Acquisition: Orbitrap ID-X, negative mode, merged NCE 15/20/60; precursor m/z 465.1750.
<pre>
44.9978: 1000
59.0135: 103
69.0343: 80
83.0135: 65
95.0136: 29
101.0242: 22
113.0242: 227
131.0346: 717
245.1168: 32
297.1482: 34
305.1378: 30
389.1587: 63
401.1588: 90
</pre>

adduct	[M+HCOO]-
candidate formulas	C11H30ClFN10S2 (-0.2 ppm), C17H28F4O7 (-0.8 ppm), C22H28O8 (-3.9 ppm); 77 CHNOPSFCl formulas within 5 ppm
formula	C22H28O8
precursor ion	C23H29O10-
rdbe	9
class	Lipids and lipid-like molecules / Prenol lipids
np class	Terpenoids > Sesquiterpenoids
smiles	C=C1C(=O)OC2C=C(C)C(OC(C)=O)CC=C(C)CC(OC(=O)C(=CCO)CO)C12
main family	Asteraceae
